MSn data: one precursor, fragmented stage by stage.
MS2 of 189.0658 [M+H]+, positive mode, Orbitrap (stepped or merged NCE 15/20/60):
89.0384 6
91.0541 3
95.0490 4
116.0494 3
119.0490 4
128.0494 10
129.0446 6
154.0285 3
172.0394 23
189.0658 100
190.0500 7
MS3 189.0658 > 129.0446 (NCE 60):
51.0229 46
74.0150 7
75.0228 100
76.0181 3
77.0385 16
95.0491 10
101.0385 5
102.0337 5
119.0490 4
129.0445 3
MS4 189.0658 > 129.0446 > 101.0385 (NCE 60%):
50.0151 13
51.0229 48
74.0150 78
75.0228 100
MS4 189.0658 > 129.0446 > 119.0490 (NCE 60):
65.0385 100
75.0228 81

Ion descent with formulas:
C10H9N2O2+ -(C2H4O2)-> C8H5N2+ -(N2)-> C8H5+
- Candidate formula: C10H8N2O2
- Structure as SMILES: Nc1nccc2cc(C(=O)O)ccc12
- Name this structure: 1-aminoisoquinoline-6-carboxylic acid
